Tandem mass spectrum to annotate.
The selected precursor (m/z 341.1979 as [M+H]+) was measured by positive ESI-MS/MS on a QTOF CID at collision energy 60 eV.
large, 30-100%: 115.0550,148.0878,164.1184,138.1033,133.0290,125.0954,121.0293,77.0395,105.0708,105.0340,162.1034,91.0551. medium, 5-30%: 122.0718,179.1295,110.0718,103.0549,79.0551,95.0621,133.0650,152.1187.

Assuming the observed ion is [M+H]+, M is 341.1979 - 1.0073 = 340.1906 Da.
Within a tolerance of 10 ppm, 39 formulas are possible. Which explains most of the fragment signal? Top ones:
C16H25FN4O3 -1.3 ppm, 100%
C19H24N4O2 +2.1 ppm, 99%
C16H28N4O2S -7.9 ppm, 99%
Rather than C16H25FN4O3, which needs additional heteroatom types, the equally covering C19H24N4O2 is selected (+2.1 ppm, RDBE 10).
Given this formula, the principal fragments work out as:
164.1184 C9H14N3+, loss of C10H11NO2
148.0878 C8H10N3+, loss of C11H15NO2
138.1033 C7H12N3+, loss of C12H13NO2
133.0290 C8H5O2+, loss of C11H20N4
121.0293 C7H5O2+, loss of C12H20N4
115.0550 C9H7+, loss of C10H18N4O2
105.0708 C8H9+, loss of C11H16N4O2
105.0340 C7H5O+, loss of C12H20N4O; benzoyl
77.0395 C6H5+, loss of C13H20N4O2; phenyl
Product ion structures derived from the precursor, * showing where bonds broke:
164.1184 *C1CCc2nnc(C(C)C)n2C1
121.0293 *Oc1ccccc1C(*)=O
105.0340 *C(=O)c1ccccc1*
77.0395 *c1ccccc1*
Verdict: C1C(NC(=O)c2ccccc2OC2CC2)CCc2nnc(C(C)C)n21 (formula C19H24N4O2).
